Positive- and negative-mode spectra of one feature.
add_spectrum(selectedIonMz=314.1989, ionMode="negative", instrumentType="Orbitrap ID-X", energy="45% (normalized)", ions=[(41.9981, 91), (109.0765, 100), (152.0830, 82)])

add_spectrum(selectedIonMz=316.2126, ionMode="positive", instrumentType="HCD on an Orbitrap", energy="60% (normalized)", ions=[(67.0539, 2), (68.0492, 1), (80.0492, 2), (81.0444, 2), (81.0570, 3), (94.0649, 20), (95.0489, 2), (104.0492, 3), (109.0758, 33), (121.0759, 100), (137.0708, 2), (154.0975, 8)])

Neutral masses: 315.2062 from 314.1989 as [M-H]-, 315.2053 from 316.2126 as [M+H]+.
FORMULA	C17H25N5O
FRAGMENTS	from the [M-H]- precursor, 152.0830 C7H10N3O-, 109.0765 C6H9N2-, 41.9981 CNO-
SMILES	Cc1n[nH]c(C)c1CC(=O)NC1CCCc2cnn(C(C)C)c21
